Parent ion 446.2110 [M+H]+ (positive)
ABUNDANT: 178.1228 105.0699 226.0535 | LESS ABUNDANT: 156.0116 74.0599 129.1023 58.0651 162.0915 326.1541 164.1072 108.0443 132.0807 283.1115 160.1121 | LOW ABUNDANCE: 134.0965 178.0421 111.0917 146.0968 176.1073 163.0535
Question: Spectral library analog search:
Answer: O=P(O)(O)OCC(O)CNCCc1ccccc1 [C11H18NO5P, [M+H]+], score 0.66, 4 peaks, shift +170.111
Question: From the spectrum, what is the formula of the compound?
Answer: C23H31N3O4S
Question: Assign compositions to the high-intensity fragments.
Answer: 226.0535 C10H12NO3S+, 178.1228 C11H16NO+, 105.0699 C8H9+
Question: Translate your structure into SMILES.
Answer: CC(C)C(=O)Nc1ccc(S(=O)(=O)NCCCN2CCOC(c3ccccc3)C2)cc1
Question: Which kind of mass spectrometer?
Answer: Orbitrap ID-X
Question: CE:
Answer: 45% (normalized)
